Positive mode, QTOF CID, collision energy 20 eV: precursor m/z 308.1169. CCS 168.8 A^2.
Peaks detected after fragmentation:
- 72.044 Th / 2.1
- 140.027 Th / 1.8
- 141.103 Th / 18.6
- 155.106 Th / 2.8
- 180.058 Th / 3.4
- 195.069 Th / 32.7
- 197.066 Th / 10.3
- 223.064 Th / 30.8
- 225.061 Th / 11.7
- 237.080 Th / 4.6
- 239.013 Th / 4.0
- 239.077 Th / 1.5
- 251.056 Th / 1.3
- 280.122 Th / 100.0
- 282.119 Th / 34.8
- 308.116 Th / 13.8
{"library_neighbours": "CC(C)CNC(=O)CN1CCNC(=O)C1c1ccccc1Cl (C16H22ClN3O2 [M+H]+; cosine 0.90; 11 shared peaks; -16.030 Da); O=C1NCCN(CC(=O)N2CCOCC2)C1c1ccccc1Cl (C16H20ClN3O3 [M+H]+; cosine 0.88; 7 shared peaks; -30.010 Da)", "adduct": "[M+H]+", "neutral_mass": "307.1088", "formula": "C15H18ClN3O2", "fragments": "280.122 C14H19ClN3O+; 237.080 C12H14ClN2O+; 223.064 C11H12ClN2O+; 195.069 C10H12ClN2+; 180.058 C10H11ClN+; 141.103 C7H13N2O+", "groups": "amide; lactam; tertiary amine; benzene ring; piperazine; aryl chloride", "smiles": "C=CCNC(=O)CN1CCNC(=O)C1c1ccccc1Cl"}
